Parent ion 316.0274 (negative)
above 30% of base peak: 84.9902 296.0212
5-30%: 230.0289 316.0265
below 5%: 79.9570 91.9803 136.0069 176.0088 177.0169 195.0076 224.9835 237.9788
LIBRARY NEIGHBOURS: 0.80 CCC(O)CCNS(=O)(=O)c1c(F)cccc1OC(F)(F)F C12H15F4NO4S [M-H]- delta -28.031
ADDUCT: [M-H]-
NEUTRAL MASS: 317.0345
FORMULA: C10H11F4NO4S
NEUTRAL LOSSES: FH (hydrogen fluoride) to 296.0212
SMILES: CC(O)CNS(=O)(=O)c1c(F)cccc1OC(F)(F)F
INSTRUMENT: Bruker timsTOF Pro 2
COLLISION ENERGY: 20 eV
CCS: 166.6
